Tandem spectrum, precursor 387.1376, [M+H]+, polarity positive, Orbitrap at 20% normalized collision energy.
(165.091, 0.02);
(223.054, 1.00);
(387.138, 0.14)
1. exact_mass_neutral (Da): 386.1300
2. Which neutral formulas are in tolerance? C20H22N2O4S (+0.8 ppm), C17H26ClF3O2S (+2.4 ppm), C9H22ClF3N6O5 (+2.8 ppm), C16H29F2O2PS2 (-3.0 ppm), C13H16F6N6O (+3.5 ppm); 68 CHNOPSFCl formulas within 5 ppm
3. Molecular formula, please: C20H22N2O4S
4. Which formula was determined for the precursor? C20H23N2O4S+
5. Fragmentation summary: 223.054 C10H11N2O2S+
6. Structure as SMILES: CCOc1ccc(C(CO)N(C)S(=O)(=O)c2cccc3cnccc23)cc1
